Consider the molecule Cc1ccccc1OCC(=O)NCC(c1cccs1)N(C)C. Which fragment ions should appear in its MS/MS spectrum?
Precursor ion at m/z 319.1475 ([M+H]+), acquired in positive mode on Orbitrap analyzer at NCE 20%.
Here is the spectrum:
46.0648 21 C2H8N+
111.0259 25 C6H7S+
121.0644 46 C8H9O+
126.0367 62 C6H8NS+
138.0367 192 C7H8NS+
162.9734 22
180.9838 40
217.0680 38
239.0525 25
256.0789 30 C15H14NOS+
274.0896 999 C15H16NO2S+
319.1465 21 C17H23N2O2S+
